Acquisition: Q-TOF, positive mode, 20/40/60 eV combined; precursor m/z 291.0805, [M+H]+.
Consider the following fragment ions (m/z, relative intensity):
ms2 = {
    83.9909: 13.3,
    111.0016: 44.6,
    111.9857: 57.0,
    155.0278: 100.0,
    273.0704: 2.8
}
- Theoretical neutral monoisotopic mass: 290.0725
- Which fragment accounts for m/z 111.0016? C4H3N2S+
- Chemical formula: C14H14N2O3S
- Index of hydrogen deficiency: 9
- Functional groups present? amide, alcohol, benzene ring, thiazole
- Structure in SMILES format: O=C(c1cscn1)N1CCOc2ccccc2C1CO
- Name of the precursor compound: [4-(1,3-thiazole-4-carbonyl)-2,3,4,5-tetrahydro-1,4-benzoxazepin-5-yl]methanol
